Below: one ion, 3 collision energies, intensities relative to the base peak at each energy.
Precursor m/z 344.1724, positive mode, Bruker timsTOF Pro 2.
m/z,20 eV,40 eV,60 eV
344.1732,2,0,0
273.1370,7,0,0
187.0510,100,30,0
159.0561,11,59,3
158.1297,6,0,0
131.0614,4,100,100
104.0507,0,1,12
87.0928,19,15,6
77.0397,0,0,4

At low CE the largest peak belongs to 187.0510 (C10H7N2O2+); by high CE, 131.0614 (C8H7N2+) is largest.
1. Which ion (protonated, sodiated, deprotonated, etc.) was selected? [M+H]+
2. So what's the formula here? C17H21N5O3
3. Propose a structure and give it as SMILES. c12ccccc1n(CC(=O)N1CCN(C(=O)NCC)CC1)c(=O)cn2
4. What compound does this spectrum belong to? N-ethyl-4-[2-(2-oxo-1,2-dihydroquinoxalin-1-yl)acetyl]piperazine-1-carboxamide
